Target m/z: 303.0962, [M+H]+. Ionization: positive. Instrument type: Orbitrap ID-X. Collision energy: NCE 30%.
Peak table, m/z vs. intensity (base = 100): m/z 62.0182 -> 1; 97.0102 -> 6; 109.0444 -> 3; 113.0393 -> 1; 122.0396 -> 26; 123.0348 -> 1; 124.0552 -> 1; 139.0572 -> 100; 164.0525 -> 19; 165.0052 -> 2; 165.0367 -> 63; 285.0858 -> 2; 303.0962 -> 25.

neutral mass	302.0889
formula	C16H15FN2OS
smiles	c1c(F)cccc1C=NNC(=O)c1csc2c1CCCC2
